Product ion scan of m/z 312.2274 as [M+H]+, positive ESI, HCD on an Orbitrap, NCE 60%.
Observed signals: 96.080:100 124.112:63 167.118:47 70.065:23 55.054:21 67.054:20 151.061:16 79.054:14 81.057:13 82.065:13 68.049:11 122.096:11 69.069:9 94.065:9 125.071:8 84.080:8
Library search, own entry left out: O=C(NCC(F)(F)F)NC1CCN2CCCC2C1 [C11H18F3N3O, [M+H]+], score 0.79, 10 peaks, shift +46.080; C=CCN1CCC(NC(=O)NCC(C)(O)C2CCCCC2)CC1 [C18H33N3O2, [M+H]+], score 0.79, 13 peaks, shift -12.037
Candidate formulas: C14H31F2N3S (-1.8 ppm), C16H29N3O3 (-2.5 ppm), C16H32ClF2N (+3.2 ppm); 7 CHNOPSFCl formulas within 5 ppm
Formula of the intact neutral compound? C16H29N3O3
In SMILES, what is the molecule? COCC1(O)CCN(C(=O)NC2CCN(C3CC3)CC2)CC1
